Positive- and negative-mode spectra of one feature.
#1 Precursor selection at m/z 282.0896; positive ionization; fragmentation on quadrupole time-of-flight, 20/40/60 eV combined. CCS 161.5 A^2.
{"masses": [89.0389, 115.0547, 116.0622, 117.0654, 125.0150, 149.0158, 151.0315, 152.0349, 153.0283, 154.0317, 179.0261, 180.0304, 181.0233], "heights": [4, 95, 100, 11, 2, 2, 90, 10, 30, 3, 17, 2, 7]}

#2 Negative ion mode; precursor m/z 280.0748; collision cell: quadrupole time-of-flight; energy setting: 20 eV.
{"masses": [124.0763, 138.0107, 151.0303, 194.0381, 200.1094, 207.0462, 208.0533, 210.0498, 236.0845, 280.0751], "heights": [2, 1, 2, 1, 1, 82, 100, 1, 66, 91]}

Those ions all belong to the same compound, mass 281.0823 from 282.0896 as [M+H]+; 281.0821 from 280.0748 as [M-H]-.
- Formula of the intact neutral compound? C14H16ClNO3
- Fragmentation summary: from the [M-H]- precursor, 236.0845 C13H15ClNO-; 208.0533 C11H11ClNO-
- Annotated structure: CCN(CC(=O)O)C(=O)C1(c2cccc(Cl)c2)CC1
